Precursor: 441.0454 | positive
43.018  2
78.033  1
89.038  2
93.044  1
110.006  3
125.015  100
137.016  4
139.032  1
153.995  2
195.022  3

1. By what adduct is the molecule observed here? [M+H]+
2. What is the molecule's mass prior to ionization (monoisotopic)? 440.0380
3. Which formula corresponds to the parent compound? C17H17ClN4O4S2
4. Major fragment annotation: 195.022 C8H7N2O2S+, 137.016 C6H5N2S+, 125.015 C7H6Cl+
5. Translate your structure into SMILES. Cc1nc(-c2cc(S(=O)(=O)NCC(=O)NCc3ccccc3Cl)c(C)s2)no1
6. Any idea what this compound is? N-[(2-CHLOROPHENYL)METHYL]-2-[2-METHYL-5-(5-METHYL-1,2,4-OXADIAZOL-3-YL)THIOPHENE-3-SULFONAMIDO]ACETAMIDE
7. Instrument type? Orbitrap ID-X
8. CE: NCE 60%
